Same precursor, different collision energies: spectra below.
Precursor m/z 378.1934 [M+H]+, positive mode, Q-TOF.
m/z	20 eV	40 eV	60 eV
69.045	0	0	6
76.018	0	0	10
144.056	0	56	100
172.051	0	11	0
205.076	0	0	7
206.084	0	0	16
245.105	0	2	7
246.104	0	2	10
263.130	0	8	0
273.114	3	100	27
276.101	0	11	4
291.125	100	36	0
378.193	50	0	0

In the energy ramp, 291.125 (C17H15N4O+) starts as the base peak and 144.056 (C8H6N3+) ends as it.
1. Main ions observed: 291.125 C17H15N4O+; 273.114 C17H13N4+; 206.084 C14H10N2+; 172.051 C9H6N3O+; 144.056 C8H6N3+; 76.018 C5H2N+
2. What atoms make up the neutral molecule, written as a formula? C21H23N5O2
3. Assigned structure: Cc1ccc(CN2CCOCC2)cc1NC(=O)c1cc(-n2cccn2)ccn1
